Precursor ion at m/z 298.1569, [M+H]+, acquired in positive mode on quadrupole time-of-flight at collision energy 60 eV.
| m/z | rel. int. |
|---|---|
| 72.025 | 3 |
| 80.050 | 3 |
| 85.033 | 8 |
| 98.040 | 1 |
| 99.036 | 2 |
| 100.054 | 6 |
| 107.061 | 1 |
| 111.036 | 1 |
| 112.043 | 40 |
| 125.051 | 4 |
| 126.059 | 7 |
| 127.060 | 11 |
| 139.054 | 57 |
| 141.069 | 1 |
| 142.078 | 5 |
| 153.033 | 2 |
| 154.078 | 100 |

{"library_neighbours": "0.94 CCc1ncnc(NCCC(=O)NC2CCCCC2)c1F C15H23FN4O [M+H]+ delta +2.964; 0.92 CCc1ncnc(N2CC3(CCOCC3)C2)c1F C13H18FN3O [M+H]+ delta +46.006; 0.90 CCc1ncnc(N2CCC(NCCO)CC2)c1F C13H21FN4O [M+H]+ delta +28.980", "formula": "C14H20FN3O3", "fragments": "154.078 C7H9FN3+; 142.078 C6H9FN3+; 126.059 C6H7FN2+; 125.051 C6H6FN2+; 112.043 C5H5FN2+", "smiles": "CCc1ncnc(NCC(C(=O)O)C2CCOCC2)c1F"}
